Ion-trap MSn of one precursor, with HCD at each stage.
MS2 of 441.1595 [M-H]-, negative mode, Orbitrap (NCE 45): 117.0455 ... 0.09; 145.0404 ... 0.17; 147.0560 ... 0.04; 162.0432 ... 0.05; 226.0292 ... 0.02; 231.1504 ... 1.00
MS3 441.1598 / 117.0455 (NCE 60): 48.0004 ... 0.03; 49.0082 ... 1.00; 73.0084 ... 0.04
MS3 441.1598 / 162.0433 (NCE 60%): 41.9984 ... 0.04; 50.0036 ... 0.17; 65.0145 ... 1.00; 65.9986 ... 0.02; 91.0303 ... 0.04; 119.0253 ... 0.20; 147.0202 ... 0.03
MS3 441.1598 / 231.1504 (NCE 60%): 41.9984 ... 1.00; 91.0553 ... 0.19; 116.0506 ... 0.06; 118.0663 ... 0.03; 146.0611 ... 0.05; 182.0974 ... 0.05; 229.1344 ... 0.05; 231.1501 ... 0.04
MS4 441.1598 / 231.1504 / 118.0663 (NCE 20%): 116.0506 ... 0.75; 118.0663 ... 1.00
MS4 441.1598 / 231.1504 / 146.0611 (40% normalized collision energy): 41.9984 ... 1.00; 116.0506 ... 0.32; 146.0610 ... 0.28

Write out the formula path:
C22H25N4O4S-, minus C15H20N2O4S gives C7H5N2-
C22H25N4O4S-, minus C8H6N2O3S gives C14H19N2O-, minus C6H11NO gives C8H8N-
C22H25N4O4S-, minus C8H6N2O3S gives C14H19N2O-, minus C5H11N gives C9H8NO-
Q: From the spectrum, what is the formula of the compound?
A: C22H26N4O4S
Q: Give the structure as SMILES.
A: Cc1cccc(CNC(=O)C2CCN(S(=O)(=O)c3ccc(-c4cc(C)[nH]n4)o3)CC2)c1
Q: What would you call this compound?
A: 1-{[5-(3-METHYL-1H-PYRAZOL-5-YL)FURAN-2-YL]SULFONYL}-N-[(3-METHYLPHENYL)METHYL]PIPERIDINE-4-CARBOXAMIDE
